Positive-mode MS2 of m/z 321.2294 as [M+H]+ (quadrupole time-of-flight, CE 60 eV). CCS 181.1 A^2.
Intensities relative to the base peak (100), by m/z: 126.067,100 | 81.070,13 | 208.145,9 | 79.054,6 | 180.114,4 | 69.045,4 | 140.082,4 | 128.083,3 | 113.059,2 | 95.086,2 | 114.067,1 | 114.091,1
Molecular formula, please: C17H28N4O2. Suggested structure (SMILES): CC1CC(C(=O)NC2CCCCC2Cc2nn(C)c(=O)n2C)C1.
